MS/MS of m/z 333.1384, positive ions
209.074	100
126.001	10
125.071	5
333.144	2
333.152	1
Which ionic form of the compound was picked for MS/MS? [M+H]+. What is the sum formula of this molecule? C16H20N4O2S. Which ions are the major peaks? 209.074 C10H13N2OS+, 126.001 C5H4NOS+, 125.071 C6H9N2O+. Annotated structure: Cc1cc(C)nc(OC2CCCN(C(=O)c3scnc3C)C2)n1. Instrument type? Orbitrap ID-X. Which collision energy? NCE 20%.
